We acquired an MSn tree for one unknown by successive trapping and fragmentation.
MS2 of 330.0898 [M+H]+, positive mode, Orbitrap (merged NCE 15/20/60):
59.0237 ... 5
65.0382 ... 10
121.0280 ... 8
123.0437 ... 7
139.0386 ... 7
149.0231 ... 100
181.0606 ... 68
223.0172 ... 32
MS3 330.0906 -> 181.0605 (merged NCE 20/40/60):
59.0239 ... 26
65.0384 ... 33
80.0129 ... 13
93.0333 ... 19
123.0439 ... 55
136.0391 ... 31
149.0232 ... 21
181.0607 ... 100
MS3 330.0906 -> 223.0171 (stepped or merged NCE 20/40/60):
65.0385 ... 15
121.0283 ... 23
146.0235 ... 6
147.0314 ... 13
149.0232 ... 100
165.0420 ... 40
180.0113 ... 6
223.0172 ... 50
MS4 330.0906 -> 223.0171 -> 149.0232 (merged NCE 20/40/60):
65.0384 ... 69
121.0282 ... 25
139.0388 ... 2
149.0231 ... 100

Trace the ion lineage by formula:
C16H16N3O3S+ -(C8H7NS)-> C8H9N2O3+
C16H16N3O3S+ -(C7H9N)-> C9H7N2O3S+ -(CH2N2S)-> C8H5O3+
What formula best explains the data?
C16H15N3O3S
Name:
2-(1,3-benzodioxol-5-ylcarbonyl)-N-(3-methylphenyl)hydrazinecarbothioamide
Structural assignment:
Cc1cccc(NC(=S)NNC(=O)c2ccc3c(c2)OCO3)c1
